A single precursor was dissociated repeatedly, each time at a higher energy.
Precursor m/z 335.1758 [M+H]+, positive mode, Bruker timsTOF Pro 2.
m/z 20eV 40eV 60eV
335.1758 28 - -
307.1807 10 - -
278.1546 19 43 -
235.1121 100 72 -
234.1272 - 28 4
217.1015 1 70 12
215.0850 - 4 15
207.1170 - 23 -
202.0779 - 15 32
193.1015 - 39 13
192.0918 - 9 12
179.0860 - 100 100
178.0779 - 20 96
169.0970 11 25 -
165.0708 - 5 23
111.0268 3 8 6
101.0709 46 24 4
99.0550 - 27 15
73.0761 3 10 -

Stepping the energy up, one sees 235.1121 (C17H15O+) lose its lead to 179.0860 (C14H11+).
Top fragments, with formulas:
278.1546 C19H20NO+, 235.1121 C17H15O+, 234.1272 C17H16N+, 217.1015 C17H13+, 215.0850 C17H11+, 207.1170 C16H15+, 202.0779 C16H10+, 193.1015 C15H13+
Top-ranked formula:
C21H22N2O2
Structural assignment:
O=C1CN(C(=O)CCCc2ccc3c(c2)-c2ccccc2C3)CCN1
